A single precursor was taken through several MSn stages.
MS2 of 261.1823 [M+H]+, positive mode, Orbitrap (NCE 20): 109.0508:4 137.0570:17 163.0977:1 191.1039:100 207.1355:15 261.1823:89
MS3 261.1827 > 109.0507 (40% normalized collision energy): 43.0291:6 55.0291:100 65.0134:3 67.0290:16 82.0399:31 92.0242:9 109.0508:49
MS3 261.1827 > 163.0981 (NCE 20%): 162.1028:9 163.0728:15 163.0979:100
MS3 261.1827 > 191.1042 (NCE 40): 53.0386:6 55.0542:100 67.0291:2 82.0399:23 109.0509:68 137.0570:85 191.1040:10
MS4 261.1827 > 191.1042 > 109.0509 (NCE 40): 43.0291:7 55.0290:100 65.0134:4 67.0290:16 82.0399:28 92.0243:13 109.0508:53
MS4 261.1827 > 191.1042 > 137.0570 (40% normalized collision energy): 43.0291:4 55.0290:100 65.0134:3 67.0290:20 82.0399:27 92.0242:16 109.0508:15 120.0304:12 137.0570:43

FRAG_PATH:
C13H21N6+ -(C5H10)-> C8H11N6+ -(C4H6)-> C4H5N6+
Top-ranked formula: C13H20N6. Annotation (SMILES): CCC(CC)Nc1ncnc2c1nnn2CC1CC1.
